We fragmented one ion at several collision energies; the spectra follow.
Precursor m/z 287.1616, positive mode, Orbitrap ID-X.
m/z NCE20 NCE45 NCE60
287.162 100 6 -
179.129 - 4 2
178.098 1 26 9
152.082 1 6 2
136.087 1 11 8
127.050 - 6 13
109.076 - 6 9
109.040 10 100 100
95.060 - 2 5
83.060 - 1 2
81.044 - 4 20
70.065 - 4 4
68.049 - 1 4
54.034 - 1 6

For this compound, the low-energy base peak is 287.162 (C14H19N6O+) and the high-energy base peak is 109.040 (C5H5N2O+).
- What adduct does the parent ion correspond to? [M+H]+
- Which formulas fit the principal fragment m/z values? 178.098 C9H12N3O+; 136.087 C7H10N3+; 109.040 C5H5N2O+; 81.044 C4H5N2+
- MolecularFormula: C14H18N6O
- SMILES: c1(C)nccc(N2CCN(C(=O)c3cncn3C)CC2)n1
